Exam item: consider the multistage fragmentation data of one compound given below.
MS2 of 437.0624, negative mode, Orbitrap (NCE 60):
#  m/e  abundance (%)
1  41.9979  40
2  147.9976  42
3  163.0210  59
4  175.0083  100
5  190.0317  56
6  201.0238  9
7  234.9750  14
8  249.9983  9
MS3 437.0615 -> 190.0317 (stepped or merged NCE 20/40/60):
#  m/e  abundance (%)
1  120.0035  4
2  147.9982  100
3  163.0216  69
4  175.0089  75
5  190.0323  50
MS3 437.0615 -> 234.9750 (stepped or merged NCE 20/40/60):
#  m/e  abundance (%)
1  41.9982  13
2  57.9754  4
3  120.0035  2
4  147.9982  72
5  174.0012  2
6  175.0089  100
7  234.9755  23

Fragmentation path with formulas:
C22H17N2O4S2- -(C12H9NO3S)-> C10H8NOS-
C22H17N2O4S2- -(C12H12NO2)-> C10H5NO2S2-
Precursor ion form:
[M-H]-
Q: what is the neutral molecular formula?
C22H18N2O4S2
Can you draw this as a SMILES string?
COc1ccc(C2c3sc(=O)[nH]c3SC3C(=O)N(c4ccc(C)cc4)C(=O)C32)cc1
